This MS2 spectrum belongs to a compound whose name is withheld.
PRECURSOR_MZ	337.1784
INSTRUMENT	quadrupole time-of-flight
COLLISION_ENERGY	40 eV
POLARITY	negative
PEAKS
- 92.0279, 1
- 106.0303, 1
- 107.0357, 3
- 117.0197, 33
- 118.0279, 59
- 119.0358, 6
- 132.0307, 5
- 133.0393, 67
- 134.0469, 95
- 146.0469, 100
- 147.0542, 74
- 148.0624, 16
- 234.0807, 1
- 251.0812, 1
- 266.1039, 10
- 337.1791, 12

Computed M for [M-H]-: 337.1784 + 1.0073 = 338.1857
35 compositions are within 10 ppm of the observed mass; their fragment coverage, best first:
C18H22N6O +0.5 ppm, 100%
C18H27FN2OS +8.5 ppm, 100%
C17H26N2O5 +4.4 ppm, 99%
Candidates C18H22N6O and C18H27FN2OS share identical fragment coverage; final call C18H22N6O (+0.5 ppm, RDBE 11).
Proposed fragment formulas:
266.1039 C14H12N5O-, loss of pyrrolidine (C4H9N)
148.0624 C6H6N5-, loss of C12H15NO
146.0469 C6H4N5-, loss of C12H17NO
134.0469 C5H4N5-, loss of C13H17NO; deprotonated adenine
117.0197 C5HN4-, loss of C13H20N2O
Fragment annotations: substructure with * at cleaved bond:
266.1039 *C(CNc1ncnc2nc[nH]c12)c1ccccc1OC
148.0624 *CNc1ncnc2nc[nH]c12
146.0469 *CNc1ncnc2nc[nH]c12
134.0469 *Nc1ncnc2nc[nH]c12
What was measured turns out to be COc1ccccc1C(CNc1ncnc2nc[nH]c12)N1CCCC1, i.e. C18H22N6O.
